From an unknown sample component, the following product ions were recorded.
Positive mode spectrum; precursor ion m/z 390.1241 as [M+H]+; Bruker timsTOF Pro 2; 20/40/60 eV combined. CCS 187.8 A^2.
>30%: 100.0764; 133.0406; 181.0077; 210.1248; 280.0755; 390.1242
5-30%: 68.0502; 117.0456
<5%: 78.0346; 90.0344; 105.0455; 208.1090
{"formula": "C17H19N5O4S", "smiles": "COC1CC(c2nc(C3CC3)no2)N(S(=O)(=O)c2c[nH]c3ncccc23)C1"}
